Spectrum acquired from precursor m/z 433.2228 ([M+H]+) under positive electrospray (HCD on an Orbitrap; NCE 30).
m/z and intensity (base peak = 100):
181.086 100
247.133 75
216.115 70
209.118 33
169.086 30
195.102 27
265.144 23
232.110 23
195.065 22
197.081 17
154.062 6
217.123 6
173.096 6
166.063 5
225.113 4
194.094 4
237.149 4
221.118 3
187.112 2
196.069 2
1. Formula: C24H32O7
2. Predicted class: Lignans, neolignans and related compounds > Furanoid lignans > Tetrahydrofuran lignans
3. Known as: (2R,3R,4R,5R)-3,4-dimethyl-2,5-bis(3,4,5-trimethoxyphenyl)oxolane
4. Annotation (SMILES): c1(OC)cc(C2OC(c3cc(OC)c(OC)c(OC)c3)C(C)C2C)cc(OC)c1OC
